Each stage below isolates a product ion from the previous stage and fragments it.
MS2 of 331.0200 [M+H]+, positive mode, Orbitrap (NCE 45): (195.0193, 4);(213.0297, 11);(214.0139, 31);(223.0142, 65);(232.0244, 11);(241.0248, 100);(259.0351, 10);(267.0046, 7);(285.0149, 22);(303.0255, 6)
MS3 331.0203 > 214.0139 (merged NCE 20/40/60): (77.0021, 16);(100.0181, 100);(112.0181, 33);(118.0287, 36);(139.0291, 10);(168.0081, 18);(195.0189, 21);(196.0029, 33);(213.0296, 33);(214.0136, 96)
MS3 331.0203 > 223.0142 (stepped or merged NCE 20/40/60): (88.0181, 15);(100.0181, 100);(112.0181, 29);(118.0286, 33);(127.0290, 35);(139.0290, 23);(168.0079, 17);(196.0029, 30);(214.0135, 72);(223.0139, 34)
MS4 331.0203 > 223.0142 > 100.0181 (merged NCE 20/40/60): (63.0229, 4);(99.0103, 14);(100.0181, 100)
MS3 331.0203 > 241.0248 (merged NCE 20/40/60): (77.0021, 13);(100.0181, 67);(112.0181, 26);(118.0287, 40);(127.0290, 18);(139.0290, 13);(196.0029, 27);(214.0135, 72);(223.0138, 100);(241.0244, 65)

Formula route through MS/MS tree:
C14H7N2O8+ -(C3H3NO4)-> C11H4NO4+
C14H7N2O8+ -(C2H4O5)-> C12H3N2O3+
C14H7N2O8+ -(C2H2O4)-> C12H5N2O4+
1. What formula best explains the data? C14H6N2O8
2. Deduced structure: O=C1C(=O)c2nc(C(=O)O)cc(C(=O)O)c2-c2[nH]c(C(=O)O)cc21
3. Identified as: pyrroloquinoline quinone
4. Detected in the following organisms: Theonella swinhoei
